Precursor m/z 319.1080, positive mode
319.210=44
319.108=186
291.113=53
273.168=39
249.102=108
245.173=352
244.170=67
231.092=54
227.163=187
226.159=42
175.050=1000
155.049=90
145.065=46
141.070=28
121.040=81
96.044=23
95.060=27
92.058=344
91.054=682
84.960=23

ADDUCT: [M+H]+
CANDIDATE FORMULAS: C19H14N2O3 (+0.9 ppm), C9H23N2O6PS (-2.3 ppm), C10H23ClN2O5S (-2.8 ppm); 35 CHNOPSFCl formulas within 5 ppm
FORMULA: C19H14N2O3
PRECURSOR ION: C19H15N2O3+
FRAGMENTS: 249.102 C16H13N2O+; 175.050 C9H7N2O2+; 155.049 C11H7O+; 121.040 C6H5N2O+; 91.054 C7H7+
INSTRUMENT: Orbitrap ID-X
COLLISION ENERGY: NCE 45%
